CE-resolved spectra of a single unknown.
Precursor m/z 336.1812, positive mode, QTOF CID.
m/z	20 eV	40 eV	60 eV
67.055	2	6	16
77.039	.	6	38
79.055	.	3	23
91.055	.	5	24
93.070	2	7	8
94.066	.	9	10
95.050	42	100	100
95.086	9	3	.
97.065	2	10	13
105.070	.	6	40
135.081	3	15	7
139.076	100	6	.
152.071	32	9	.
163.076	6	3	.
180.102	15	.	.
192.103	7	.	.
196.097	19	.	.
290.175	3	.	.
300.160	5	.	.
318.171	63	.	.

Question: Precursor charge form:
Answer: [M+H-H2O]+
Question: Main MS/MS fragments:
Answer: 180.102 C8H12N4O+; 152.071 C6H8N4O+; 139.076 C6H9N3O+; 105.070 C8H9+; 91.055 C7H7+; 77.039 C6H5+
Question: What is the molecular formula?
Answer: C19H23N5O2
Question: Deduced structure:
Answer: CCc1oc2ccccc2c1CN(C)C(=O)C1Cn2c(C)nnc2CN1
